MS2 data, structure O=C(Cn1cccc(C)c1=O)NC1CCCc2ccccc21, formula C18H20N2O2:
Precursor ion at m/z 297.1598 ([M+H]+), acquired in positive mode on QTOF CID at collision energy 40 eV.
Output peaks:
strong (>30%): 131.0854 [C10H11+] 122.0599 [C7H8NO+] 132.0885 150.0554 [C8H8NO2+] 91.0550 [C7H7+] 123.0660 [C7H9NO+]
CCS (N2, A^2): 240.7
